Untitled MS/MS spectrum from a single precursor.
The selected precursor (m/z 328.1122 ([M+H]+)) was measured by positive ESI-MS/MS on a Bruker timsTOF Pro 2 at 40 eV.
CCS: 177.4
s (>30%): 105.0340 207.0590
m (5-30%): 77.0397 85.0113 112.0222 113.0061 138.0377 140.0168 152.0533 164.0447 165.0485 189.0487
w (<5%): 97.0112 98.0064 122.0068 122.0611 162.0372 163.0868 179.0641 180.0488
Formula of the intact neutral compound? C17H17N3O2S
What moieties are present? amide; benzene ring; thiazole
Write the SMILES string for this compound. Cc1oncc1-c1csc(C(C)CNC(=O)c2ccccc2)n1
